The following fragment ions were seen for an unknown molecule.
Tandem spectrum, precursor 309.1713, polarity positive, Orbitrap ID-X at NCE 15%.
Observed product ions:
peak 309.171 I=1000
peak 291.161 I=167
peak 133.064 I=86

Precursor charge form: [M+H]+. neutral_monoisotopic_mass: 308.1637. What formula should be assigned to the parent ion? C18H21N4O+. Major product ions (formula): 291.161 C18H19N4+; 133.064 C9H9O+. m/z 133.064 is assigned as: C9H9O+. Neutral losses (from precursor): H2O (water) to 291.161. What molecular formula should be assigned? C18H20N4O. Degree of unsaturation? 11. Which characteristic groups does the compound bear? amide; benzene ring; pyridine. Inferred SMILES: Cc1ccc(C(=O)Nc2cccn3nc(C(C)C)nc23)cc1C. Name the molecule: 3,4-DIMETHYL-N-[2-(PROPAN-2-YL)-[1,2,4]TRIAZOLO[1,5-A]PYRIDIN-8-YL]BENZAMIDE.
